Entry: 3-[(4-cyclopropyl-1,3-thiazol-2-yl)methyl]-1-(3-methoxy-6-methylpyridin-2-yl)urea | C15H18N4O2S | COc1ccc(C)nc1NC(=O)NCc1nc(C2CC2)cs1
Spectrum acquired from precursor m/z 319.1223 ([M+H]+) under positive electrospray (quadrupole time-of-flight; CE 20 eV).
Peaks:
**strong (>30%)** 165.0663 [C8H9N2O2+]
**medium (5-30%)** 138.0375 [C7H8NS+] / 155.0640 [C7H11N2S+]
**weak (<5%)** 139.0870 [C7H11N2O+]
